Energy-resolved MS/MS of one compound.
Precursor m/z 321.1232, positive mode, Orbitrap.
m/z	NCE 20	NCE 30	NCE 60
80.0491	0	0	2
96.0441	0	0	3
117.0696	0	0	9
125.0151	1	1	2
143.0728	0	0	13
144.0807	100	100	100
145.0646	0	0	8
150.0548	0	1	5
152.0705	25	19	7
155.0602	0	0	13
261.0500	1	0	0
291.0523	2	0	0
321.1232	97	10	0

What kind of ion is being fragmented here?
[M+H]+
Neutral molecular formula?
C19H16N2O3
Structure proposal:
O=C(Nc1ccc2c(c1)OCCO2)Nc1cccc2ccccc12
